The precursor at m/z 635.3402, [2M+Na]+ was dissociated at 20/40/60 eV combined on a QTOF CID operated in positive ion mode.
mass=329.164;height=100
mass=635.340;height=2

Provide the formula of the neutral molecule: C17H23FN2O2
